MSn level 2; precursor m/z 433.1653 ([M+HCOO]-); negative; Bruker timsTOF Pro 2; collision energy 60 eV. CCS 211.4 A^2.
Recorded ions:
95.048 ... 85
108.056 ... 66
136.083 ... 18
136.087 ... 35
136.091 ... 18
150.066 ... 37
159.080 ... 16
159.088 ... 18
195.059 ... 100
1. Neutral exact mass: 388.1666
2. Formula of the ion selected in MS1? C21H26ClN4O4-
3. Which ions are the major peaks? 195.059 C11H12ClO-, 159.080 C11H11O-, 150.066 C7H8N3O-, 136.087 C7H10N3-, 108.056 C5H6N3-
4. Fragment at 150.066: C7H8N3O-
5. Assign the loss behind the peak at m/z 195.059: C10H14N4O3
6. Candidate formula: C20H25ClN4O2
7. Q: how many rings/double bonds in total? 10
8. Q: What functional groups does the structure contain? amide, benzene ring, aryl chloride
9. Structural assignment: C1COCCC1(CNC(=O)C1CCc2nnc(C)n2C1)c1cccc(Cl)c1
10. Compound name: N-{[4-(3-chlorophenyl)oxan-4-yl]methyl}-3-methyl-5H,6H,7H,8H-[1,2,4]triazolo[4,3-a]pyridine-6-carboxamide
